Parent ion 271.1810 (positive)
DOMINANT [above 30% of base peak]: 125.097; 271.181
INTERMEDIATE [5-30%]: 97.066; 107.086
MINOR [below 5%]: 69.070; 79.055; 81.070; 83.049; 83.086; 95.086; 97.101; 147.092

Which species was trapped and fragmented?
[M+H]+
Mass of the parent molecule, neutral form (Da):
270.1732
Possible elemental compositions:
C17H22N2O (+1.9 ppm), C14H23FN2O2 (-2.3 ppm), C7H23FN8S (-4.9 ppm), C11H24F2N2O3 (-6.6 ppm), C12H22F4N2 (+6.7 ppm); 10 CHNOPSFCl formulas within 10 ppm
What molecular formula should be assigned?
C17H22N2O
Annotate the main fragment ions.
125.097 C8H13O+; 107.086 C8H11+; 97.066 C6H9O+; 95.086 C7H11+
Structure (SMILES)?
CN(Cc1ccc(C#N)cc1)C1C2CCOC2C1(C)C
MS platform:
Bruker timsTOF Pro 2
Energy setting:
20 eV
CCS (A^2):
168.8
